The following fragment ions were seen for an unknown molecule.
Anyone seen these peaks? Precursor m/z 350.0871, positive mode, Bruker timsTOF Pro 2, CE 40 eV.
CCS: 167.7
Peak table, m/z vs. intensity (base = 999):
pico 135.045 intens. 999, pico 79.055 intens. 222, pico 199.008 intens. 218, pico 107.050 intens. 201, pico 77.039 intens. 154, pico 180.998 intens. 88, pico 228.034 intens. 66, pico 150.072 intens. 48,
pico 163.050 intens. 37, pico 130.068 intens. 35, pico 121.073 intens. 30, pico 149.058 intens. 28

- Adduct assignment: [M+H]+
- Give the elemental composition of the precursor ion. C14H18F2NO5S+
- Interpreted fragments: 107.050 C7H7O+, 77.039 C3H6FO+
- Name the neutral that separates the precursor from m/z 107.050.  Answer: C7H11F2NO4S
- Formula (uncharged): C14H17F2NO5S
- Calculate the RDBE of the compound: 6
- Structure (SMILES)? Cc1c(C(=O)O)cccc1S(=O)(=O)N1CCC(F)(F)C(CO)C1
